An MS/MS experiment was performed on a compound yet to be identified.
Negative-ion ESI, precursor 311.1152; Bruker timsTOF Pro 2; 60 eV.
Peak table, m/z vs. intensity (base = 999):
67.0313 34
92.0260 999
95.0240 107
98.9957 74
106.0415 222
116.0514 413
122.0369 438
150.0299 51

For [M-H]- the neutral molecule weighs 311.1152 + 1.0073 = 312.1225.
We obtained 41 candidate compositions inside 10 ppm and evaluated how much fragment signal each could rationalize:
C16H16N4O3 +0.8 ppm, 100%
C13H17FN4O4 -2.9 ppm, 100%
C11H16F4N4O2 +4.9 ppm, 100%
Tie-break: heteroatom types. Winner C16H16N4O3 (+0.8 ppm, RDBE 11); runner-up C13H17FN4O4 needs more element kinds.
Identify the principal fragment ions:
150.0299 C6H4N3O2-, loss of C10H11NO
122.0369 C5H4N3O-, loss of C11H11NO2
116.0514 C8H6N-, loss of C8H9N3O3
106.0415 C5H4N3-, loss of C11H11NO3
95.0240 C4H3N2O-, loss of C12H12N2O2
92.0260 C4H2N3-, loss of C12H13NO3
67.0313 C3H3N2-, loss of C13H12N2O3
Fragment-to-structure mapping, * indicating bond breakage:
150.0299 *C(=O)C(*)NC(=O)c1cc[nH]n1
122.0369 *C(*)NC(=O)c1cc[nH]n1
116.0514 *c1c[nH]c2ccccc12
95.0240 *C(=O)c1cc[nH]n1
Note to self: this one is COC(=O)C(Cc1c[nH]c2ccccc12)NC(=O)c1cc[nH]n1, C16H16N4O3.
